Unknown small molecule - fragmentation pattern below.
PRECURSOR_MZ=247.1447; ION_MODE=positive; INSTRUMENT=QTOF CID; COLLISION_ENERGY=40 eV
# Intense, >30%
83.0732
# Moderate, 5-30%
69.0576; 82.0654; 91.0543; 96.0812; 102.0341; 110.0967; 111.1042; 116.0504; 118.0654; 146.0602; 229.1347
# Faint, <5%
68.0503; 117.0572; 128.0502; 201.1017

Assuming [M+H]+, subtracting the adduct gives 247.1447 - 1.0073 = 246.1374 Da for the neutral.
Even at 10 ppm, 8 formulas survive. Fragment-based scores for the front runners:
C7H18N8S -0.4 ppm, 79%
C11H19FN2O3 -2.2 ppm, 82%
C14H18N2O2 +2.4 ppm, 100%
C9H19ClN6 +5.9 ppm, 80%
C7H15FN8O +8.7 ppm, 98%
Result: C14H18N2O2 explains the most MS/MS signal at +2.4 ppm, RDBE 7.
Explaining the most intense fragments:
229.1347 C14H17N2O+, loss of water (H2O)
118.0654 C8H8N+, loss of C6H11NO2
111.1042 C7H13N+, loss of C7H6NO2
110.0967 C7H12N+, loss of C7H7NO2
96.0812 C6H10N+, loss of C8H9NO2
83.0732 C5H9N+, loss of C9H10NO2
82.0654 C5H8N+, loss of C9H11NO2
Record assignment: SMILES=N#Cc1cccc(OCCN2CCCC(O)C2)c1; formula=C14H18N2O2
